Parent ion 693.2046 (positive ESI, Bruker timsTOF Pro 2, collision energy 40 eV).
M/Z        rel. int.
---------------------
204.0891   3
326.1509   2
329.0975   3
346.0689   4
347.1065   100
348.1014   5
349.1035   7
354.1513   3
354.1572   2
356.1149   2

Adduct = [2M+H]+
Formula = C17H18N2O4S
Smiles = COc1ccccc1N1CCC(NS(=O)(=O)c2ccccc2)C1=O
